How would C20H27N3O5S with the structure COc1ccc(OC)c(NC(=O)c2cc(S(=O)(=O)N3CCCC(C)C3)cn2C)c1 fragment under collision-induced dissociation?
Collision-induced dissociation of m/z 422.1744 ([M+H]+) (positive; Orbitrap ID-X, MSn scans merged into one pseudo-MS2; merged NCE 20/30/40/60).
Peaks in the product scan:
| Product m/z | int | Ion |
| :--- | :--- | :--- |
| 53.0386 | 18.8 | C4H5+ |
| 68.0494 | 12.8 | C4H6N+ |
| 79.0415 | 32.3 | C5H5N+ |
| 80.0494 | 22.2 | C5H6N+ |
| 96.0442 | 15.0 |  |
| 98.0962 | 25.6 | C6H12N+ |
| 107.0364 | 58.8 | C6H5NO+ |
| 108.0442 | 21.4 | C6H6NO+ |
| 124.0392 | 63.8 |  |
| 144.0112 | 10.8 | C5H6NO2S+ |
| 172.0062 | 31.6 | C6H6NO3S+ |
| 185.0709 | 8.9 |  |
| 201.0659 | 12.3 |  |
| 228.0894 | 9.7 |  |
| 229.0609 | 20.8 |  |
| 243.1161 | 27.3 | C11H19N2O2S+ |
| 244.0843 | 12.1 | C13H12N2O3+ |
| 259.1078 | 100.0 | C14H15N2O3+ |
| 269.0956 | 85.5 | C12H17N2O3S+ |
| 422.1743 | 55.5 | C20H28N3O5S+ |
